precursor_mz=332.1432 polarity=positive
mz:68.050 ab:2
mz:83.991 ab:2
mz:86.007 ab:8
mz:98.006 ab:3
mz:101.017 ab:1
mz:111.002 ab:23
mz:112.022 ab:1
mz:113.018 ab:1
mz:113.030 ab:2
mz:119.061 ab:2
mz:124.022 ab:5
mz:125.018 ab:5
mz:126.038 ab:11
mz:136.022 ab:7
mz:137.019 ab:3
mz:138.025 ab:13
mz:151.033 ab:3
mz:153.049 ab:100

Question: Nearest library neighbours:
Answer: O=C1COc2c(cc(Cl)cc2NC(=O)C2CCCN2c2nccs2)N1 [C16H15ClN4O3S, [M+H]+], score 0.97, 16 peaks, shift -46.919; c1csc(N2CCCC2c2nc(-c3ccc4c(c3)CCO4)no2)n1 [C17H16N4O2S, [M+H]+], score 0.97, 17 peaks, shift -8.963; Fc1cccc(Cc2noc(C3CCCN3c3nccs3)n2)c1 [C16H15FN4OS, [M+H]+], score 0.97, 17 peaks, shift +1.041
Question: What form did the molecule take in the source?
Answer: [M+H]+
Question: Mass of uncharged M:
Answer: 331.1354
Question: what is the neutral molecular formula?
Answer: C17H21N3O2S
Question: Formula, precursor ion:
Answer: C17H22N3O2S+
Question: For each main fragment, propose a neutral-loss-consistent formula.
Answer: 153.049 C7H9N2S+, 138.025 C6H6N2S+, 126.038 C6H8NS+, 111.002 C4H3N2S+, 86.007 C3H4NS+
Question: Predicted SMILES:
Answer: O=C(NCC(O)Cc1ccccc1)C1CCCN1c1nccs1
Question: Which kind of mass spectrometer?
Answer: Bruker timsTOF Pro 2
Question: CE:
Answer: 60 eV
Question: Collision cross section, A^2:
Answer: 177.4
